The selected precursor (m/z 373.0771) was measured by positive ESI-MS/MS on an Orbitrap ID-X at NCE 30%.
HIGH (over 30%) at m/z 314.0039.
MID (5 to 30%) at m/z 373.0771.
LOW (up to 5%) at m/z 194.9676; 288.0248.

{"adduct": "[M+H]+", "formula": "C19H17ClN2O2S", "fragments": "314.0039 C16H9ClNO2S+, 288.0248 C15H11ClNOS+, 194.9676 C9H4ClOS+", "groups": "amide; benzene ring; thiophene; aryl chloride", "name": "3-chloro-N-{3-[(isopropylamino)carbonyl]phenyl}-1-benzothiophene-2-carboxamide", "smiles": "c1ccc2c(Cl)c(C(=O)Nc3cccc(C(=O)NC(C)C)c3)sc2c1"}
